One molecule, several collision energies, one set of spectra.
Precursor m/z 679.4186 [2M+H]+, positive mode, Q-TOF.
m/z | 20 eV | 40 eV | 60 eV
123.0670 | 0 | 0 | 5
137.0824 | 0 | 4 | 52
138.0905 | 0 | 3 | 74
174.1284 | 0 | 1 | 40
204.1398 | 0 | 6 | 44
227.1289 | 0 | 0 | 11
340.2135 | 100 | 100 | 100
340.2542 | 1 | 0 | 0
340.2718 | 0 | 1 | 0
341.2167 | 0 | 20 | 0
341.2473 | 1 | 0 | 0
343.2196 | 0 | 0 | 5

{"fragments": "340.2135 C19H26N5O+, 227.1289 C13H15N4+, 204.1398 C13H18NO+, 174.1284 C12H16N+, 138.0905 C8H12NO+, 137.0824 C6H9N4+", "formula": "C19H25N5O", "smiles": "Cc1nnc2n1CCN(C(C(=O)N1CCCCC1)c1ccccc1)C2"}
